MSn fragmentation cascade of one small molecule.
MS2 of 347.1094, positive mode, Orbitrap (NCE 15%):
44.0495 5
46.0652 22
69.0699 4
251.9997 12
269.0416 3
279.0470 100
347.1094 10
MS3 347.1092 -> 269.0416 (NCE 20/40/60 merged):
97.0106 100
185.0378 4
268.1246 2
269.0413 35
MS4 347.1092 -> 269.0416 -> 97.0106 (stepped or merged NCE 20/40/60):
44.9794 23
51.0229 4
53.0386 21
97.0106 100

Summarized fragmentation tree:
C14H23N2O4S2+ -(C3H10O2)-> C11H13N2O2S2+
{"adduct": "[M+H]+", "formula": "C14H22N2O4S2", "smiles": "CN(C)S(=O)(=O)c1cc(S(C)(=O)=O)ccc1NCC1CCC1"}
